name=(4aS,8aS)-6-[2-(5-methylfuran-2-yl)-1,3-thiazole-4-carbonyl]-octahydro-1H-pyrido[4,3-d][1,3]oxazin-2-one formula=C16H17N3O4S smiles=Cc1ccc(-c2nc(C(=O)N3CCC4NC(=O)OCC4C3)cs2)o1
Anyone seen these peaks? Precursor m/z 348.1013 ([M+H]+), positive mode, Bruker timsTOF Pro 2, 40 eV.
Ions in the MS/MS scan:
major	120.0449 [C7H6NO+]; 192.0121 [C9H6NO2S+]
moderate	164.0168 [C8H6NOS+]
minor	210.0224
CCS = 187.4
